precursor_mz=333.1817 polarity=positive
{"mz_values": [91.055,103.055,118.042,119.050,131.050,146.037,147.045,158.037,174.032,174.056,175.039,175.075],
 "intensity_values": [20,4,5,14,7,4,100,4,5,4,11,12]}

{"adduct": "[M+H]+", "candidate_formulas": "C13H27F3N2O2S (-0.3 ppm), C19H20N6 (-1.6 ppm), C18H24N2O4 (+2.5 ppm), C11H21FN8O3 (+7.1 ppm); 36 CHNOPSFCl formulas within 10 ppm", "formula": "C18H24N2O4", "fragments": "175.075 C11H11O2+, 175.039 C10H7O3+, 147.045 C9H7O2+, 119.050 C8H7O+, 91.055 C7H7+", "smiles": "CCOc1ccc2c(c1)C=C(C(=O)NCCN1CCOCC1)CO2", "instrument": "Bruker timsTOF Pro 2", "collision_energy": "60 eV", "ccs": "188.3"}
